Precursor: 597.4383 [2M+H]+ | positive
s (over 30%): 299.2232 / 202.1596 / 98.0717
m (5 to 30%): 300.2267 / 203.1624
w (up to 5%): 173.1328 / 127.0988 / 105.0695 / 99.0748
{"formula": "C18H26N4", "precursor_ion": "C36H53N8+", "fragments": "299.2232 C18H27N4+, 202.1596 C14H20N+, 98.0717 C4H8N3+", "smiles": "CCn1cnnc1CNC1CCC(C)(c2ccccc2)CC1", "name": "N-[(4-ethyl-4H-1,2,4-triazol-3-yl)methyl]-4-methyl-4-phenylcyclohexan-1-amine", "instrument": "Bruker timsTOF Pro 2", "collision_energy": "40 eV", "ccs": "243.2"}
